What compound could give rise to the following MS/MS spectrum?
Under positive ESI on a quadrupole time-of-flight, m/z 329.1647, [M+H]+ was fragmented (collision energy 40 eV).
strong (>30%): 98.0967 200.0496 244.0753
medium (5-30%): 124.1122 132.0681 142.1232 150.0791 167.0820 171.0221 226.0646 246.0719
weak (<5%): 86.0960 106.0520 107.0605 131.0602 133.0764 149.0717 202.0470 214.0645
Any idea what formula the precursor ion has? C14H25N4O3S+
Which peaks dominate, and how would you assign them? 244.0753 C9H14N3O3S+; 226.0646 C9H12N3O2S+; 200.0496 C7H10N3O2S+; 150.0791 C8H10N2O+; 142.1232 C8H16NO+; 132.0681 C8H8N2+; 124.1122 C8H14N+; 98.0967 C6H12N+
Can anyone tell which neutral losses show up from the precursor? C5H11N (piperidine) to 244.0753
Best-fit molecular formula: C14H24N4O3S
IHD? 5
Please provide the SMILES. CNS(=O)(=O)c1ccc(NCC(O)CN2CCCCC2)nc1
